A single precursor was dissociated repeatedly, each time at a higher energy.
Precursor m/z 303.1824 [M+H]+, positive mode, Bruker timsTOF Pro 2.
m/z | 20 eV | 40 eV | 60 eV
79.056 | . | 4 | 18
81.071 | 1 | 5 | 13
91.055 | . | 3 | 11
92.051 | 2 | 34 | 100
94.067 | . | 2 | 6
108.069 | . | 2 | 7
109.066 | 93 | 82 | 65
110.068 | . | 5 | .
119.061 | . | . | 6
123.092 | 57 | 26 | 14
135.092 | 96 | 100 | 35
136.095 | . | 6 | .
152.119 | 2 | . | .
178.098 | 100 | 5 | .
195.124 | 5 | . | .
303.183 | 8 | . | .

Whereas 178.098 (C9H12N3O+) is the most intense fragment under gentle conditions, 92.051 (C6H6N+) prevails under harsh ones.
Fragment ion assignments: 178.098 C9H12N3O+; 135.092 C8H11N2+; 123.092 C7H11N2+; 109.066 C7H9O+; 92.051 C6H6N+; 91.055 C7H7+; 81.071 C6H9+; 79.056 C6H7+. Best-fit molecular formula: C16H22N4O2. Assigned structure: Cc1ccc(C(C)NC(=O)NCc2cccnc2N(C)C)o1.
